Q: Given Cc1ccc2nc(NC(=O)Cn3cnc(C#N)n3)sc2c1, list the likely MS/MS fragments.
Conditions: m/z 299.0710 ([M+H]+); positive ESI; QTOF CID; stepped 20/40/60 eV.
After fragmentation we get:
mz,intensity,formula
123.026,13,
148.022,13,C8H6NS+
149.029,10,C8H7NS+
150.024,8,C7H6N2S+
150.038,57,C8H8NS+
164.016,8,
165.049,56,C8H9N2S+
175.033,21,C9H7N2S+
177.048,91,C9H9N2S+
191.027,30,C9H7N2OS+
205.043,30,C10H9N2OS+
299.071,100,C13H11N6OS+
